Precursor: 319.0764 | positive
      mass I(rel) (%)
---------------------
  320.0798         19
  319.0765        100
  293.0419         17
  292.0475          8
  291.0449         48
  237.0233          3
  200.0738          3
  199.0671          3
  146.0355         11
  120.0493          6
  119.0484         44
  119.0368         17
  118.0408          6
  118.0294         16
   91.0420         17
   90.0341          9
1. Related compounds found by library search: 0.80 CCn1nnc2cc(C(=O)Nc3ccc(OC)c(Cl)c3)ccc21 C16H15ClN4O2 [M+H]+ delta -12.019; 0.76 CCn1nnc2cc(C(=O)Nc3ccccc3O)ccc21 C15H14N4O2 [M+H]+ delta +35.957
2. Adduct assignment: [M+H]+
3. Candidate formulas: C11H21F2O2PS2 (+0.8 ppm), C15H12ClFN4O (+2.4 ppm), C7H16ClFN6O3S (+4.4 ppm), C9H17Cl2FN4O3 (+9.3 ppm); 79 CHNOPSFCl formulas within 10 ppm
4. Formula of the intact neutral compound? C15H12ClFN4O
5. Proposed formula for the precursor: C15H13ClFN4O+
6. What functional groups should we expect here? amide, benzene ring, aryl fluoride, aryl chloride
7. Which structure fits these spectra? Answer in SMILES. CCn1nnc2cc(C(=O)Nc3cccc(Cl)c3F)ccc21
8. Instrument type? Bruker timsTOF Pro 2
9. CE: stepped 20/40/60 eV
10. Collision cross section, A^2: 176.8
